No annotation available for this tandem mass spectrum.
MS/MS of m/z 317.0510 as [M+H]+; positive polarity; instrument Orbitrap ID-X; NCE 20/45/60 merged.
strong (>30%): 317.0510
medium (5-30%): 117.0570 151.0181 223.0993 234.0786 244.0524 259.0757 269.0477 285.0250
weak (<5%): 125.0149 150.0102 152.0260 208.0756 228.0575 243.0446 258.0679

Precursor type [M+H]+; M(neutral) = 317.0510 - 1.0073 = 316.0437 Da.
Accurate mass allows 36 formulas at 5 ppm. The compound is C16H13ClN2OS (0.0 ppm, 11 rings plus double bonds).
Subformula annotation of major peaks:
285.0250 C15H10ClN2S+, loss of methanol (CH4O)
125.0149 C7H6Cl+, loss of C9H8N2OS; chlorobenzyl
Explained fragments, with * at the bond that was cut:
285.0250 *c1ccccc1-n1c(-c2ccc(Cl)cc2)c[nH]c1=S
Identity: 5-(4-chlorophenyl)-1-(2-methoxyphenyl)-1H-imidazole-2-thiol, C16H13ClN2OS, structure COc1ccccc1-n1c(-c2ccc(Cl)cc2)c[nH]c1=S.
